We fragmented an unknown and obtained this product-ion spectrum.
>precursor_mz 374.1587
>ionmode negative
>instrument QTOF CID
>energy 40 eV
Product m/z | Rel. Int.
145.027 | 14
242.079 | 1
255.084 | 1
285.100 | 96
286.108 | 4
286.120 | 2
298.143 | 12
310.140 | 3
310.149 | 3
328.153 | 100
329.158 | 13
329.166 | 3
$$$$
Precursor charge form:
[M+HCOO]-
Give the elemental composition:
C17H22F3NO2
What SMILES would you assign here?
CCCC(NC(=O)C1CCOCC1)c1cccc(C(F)(F)F)c1
